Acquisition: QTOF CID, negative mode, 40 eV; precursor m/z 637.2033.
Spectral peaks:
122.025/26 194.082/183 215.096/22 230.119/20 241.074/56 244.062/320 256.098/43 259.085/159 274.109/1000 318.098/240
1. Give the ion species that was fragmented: [2M-H]-
2. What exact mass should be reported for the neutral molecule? 319.1056
3. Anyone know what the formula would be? C16H17NO6
4. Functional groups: carboxylic acid, amide, methoxy, benzene ring, furan
5. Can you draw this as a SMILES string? COc1cc(C)c(C(=O)NCc2ccc(C(=O)O)o2)cc1OC
6. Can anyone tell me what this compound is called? 5-{[(4,5-dimethoxy-2-methylphenyl)formamido]methyl}furan-2-carboxylic acid
